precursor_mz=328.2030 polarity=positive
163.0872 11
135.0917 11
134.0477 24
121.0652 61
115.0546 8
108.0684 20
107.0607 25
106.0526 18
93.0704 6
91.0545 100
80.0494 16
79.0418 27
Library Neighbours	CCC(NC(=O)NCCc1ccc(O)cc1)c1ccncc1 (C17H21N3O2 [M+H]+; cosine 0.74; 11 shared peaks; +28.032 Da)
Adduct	[M+H]+
Neutral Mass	327.1947
Formula	C19H25N3O2
Rdbe	9
Name	3-[2-(2-methoxyphenyl)propan-2-yl]-1-[1-(pyridin-4-yl)propyl]urea
Smiles	CCC(NC(=O)NC(C)(C)c1ccccc1OC)c1ccncc1
Instrument	Bruker timsTOF Pro 2
Collision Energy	60 eV
Ccs	181.4
